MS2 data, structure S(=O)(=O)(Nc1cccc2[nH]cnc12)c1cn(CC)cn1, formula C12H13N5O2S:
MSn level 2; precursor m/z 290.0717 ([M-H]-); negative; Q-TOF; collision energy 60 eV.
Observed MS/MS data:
131.048: 296 | 95.061: 999 <C5H7N2-> | 67.029: 67 <C3H3N2->
